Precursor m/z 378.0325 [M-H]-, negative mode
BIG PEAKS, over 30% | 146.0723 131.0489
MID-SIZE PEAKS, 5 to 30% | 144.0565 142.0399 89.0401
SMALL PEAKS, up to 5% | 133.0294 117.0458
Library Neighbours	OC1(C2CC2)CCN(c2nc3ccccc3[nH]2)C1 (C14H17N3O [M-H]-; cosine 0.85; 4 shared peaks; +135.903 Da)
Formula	C16H14ClN3O4S
Fragments	146.0723 C8H8N3-; 144.0565 C8H6N3-; 117.0458 C7H5N2-; 89.0401 C7H5-
Groups	carboxylic acid, aniline nitrogen, nitrile, sulfonamide, benzene ring, aryl chloride
Smiles	CNc1ccc(C#N)cc1NS(=O)(=O)c1cc(C(=O)O)cc(C)c1Cl
Instrument	Bruker timsTOF Pro 2
Collision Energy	60 eV
Ccs	180.8
